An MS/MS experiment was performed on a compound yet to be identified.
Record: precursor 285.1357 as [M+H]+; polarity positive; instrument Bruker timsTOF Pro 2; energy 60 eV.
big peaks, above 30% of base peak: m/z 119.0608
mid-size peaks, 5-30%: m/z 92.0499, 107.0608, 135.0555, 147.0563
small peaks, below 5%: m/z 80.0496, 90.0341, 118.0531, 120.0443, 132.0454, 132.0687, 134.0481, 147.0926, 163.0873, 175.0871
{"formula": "C15H16N4O2", "name": "1-[(3-cyclopropyl-1,2,4-oxadiazol-5-yl)methyl]-3-ethyl-2,3-dihydro-1H-1,3-benzodiazol-2-one", "smiles": "CCn1c(=O)n(Cc2nc(C3CC3)no2)c2ccccc21"}
